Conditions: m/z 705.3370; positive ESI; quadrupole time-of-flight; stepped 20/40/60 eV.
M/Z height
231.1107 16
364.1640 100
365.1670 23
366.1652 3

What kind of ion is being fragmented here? [2M+Na]+
Proposed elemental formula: C19H23N3O3
Interpreted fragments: 364.1640 C19H23N3NaO3+, 231.1107 C11H16N2NaO2+
How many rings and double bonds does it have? 10
Structure, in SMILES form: Cc1ccc(NC(=O)N2CCC(NC(=O)c3ccc(C)o3)CC2)cc1
